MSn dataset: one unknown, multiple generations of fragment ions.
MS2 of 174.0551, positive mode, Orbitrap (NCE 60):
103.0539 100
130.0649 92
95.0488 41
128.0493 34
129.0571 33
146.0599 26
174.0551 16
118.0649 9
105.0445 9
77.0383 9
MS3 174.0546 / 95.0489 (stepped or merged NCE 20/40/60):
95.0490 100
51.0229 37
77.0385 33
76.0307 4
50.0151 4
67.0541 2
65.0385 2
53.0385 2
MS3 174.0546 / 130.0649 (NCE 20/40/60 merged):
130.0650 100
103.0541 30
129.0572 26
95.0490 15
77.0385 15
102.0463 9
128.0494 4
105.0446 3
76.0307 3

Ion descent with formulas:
C10H8NO2+, minus CO2 gives C9H8N+
Precursor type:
[M+H]+
Molecular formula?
C10H7NO2
Which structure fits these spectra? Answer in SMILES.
O=C(O)c1ccc2cnccc2c1
Identify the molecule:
Isoquinoline-6-carboxylic acid
